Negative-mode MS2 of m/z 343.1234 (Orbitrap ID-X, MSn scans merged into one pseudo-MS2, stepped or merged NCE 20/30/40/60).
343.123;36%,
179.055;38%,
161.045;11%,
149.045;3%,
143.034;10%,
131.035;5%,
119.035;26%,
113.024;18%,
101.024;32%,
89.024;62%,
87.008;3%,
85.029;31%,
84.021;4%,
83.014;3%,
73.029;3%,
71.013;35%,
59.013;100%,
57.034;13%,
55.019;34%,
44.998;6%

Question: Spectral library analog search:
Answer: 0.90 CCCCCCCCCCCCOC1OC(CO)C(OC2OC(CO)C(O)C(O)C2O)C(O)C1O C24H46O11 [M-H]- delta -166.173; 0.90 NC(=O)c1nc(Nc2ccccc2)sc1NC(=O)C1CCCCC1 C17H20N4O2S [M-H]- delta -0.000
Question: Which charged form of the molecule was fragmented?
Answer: [M-H]-
Question: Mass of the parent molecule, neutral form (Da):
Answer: 344.1319
Question: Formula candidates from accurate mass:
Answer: C17H26ClO3P (-0.4 ppm), C12H24O11 (-3.4 ppm), C19H21ClN2O2 (+4.4 ppm), C10H17FN10OS (+4.4 ppm); 35 CHNOPSFCl formulas within 5 ppm
Question: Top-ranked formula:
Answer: C12H24O11
Question: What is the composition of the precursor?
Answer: C12H23O11-
Question: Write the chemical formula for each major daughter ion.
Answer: 179.055 C6H11O6-, 89.024 C3H5O3-, 59.013 C2H3O2-
Question: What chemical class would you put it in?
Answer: Fatty acyl glycosides
Question: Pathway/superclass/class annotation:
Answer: Carbohydrates > Saccharides
Question: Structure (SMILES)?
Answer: OCC(O)C(O)C(OC1OC(CO)C(O)C(O)C1O)C(O)CO
Question: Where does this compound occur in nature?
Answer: Helianthus annuus
